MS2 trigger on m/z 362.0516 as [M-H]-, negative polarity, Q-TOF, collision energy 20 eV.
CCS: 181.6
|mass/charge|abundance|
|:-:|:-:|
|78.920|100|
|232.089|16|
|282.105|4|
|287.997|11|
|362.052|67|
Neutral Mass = 363.0582
Formula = C16H18BrN3O2
Fragments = 232.089 C15H10N3-; 78.920 Br-
Diagnostic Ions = 78.920 = bromide
Smiles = COc1ccc(Br)cc1CN(C)C(=O)c1cc(C2CC2)[nH]n1
